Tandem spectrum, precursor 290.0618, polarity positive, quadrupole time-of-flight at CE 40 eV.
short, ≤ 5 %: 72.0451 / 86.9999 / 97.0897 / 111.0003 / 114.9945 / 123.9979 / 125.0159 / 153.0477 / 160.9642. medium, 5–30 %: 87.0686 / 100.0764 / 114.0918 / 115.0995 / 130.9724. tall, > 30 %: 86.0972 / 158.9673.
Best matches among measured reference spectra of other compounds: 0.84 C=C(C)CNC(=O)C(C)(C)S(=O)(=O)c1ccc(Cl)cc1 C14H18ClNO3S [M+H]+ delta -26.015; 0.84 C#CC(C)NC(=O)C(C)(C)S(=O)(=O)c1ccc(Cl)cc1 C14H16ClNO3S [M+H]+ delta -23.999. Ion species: [M+H]+. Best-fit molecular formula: C12H16ClNO3S. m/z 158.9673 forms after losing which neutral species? C6H13NO2. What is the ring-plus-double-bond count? 5. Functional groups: amide; sulfone; benzene ring; aryl chloride. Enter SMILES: CCNC(=O)C(C)(C)S(=O)(=O)c1ccc(Cl)cc1.
